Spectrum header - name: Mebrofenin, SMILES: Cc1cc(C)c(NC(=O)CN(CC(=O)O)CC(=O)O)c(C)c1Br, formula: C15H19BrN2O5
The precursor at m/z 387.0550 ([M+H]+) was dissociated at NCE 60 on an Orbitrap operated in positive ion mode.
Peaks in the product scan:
[88.0392, 1000] <C3H6NO2+>
[226.0223, 512] <C10H13BrN+>
[60.0444, 483] <C2H6NO+>
[42.0339, 239] <C2H4N+>
[147.1042, 79] <C10H13N+>
[175.0991, 74] <C11H13NO+>
[196.9958, 64] <C9H10Br+>
[214.0225, 54] <C9H13BrN+>
